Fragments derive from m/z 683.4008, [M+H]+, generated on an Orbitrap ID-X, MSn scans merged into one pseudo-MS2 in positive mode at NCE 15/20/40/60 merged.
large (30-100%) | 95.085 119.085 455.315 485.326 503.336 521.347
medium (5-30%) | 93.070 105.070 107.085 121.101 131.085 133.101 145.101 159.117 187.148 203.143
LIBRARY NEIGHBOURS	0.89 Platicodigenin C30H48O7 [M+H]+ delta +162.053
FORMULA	C36H58O12
NEUTRAL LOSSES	C6H10O5 (an anhydrohexose) to 521.347, C6H12O6 (a hexose) to 503.336
GROUPS	carboxylic acid, alcohol, glycoside
SMILES	CC1(C)CCC2(C(=O)O)C(O)CC3(C)C(=CCC4C5(C)CC(O)C(OC6OC(CO)C(O)C(O)C6O)C(CO)(CO)C5CCC43C)C2C1
